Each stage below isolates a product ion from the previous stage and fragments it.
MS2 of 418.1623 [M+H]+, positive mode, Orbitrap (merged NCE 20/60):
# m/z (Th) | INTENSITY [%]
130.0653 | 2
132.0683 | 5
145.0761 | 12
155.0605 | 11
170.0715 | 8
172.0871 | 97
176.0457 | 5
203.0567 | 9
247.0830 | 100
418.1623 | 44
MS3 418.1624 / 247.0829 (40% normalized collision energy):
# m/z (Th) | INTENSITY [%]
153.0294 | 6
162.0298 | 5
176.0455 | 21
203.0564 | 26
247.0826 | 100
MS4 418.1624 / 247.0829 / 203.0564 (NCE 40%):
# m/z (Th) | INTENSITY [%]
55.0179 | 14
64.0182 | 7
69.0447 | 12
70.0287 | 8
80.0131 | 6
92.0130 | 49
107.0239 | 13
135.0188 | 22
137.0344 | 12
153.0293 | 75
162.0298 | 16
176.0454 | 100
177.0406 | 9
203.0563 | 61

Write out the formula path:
C21H20N7O3+, minus C10H9N3 gives C11H11N4O3+, minus C2H4O gives C9H7N4O2+
FORMULA: C21H19N7O3
SMILES: Nc1ccc(-c2cccc(C(=O)Nc3cnc4nc(N5CCOCC5)oc4c3)n2)cn1
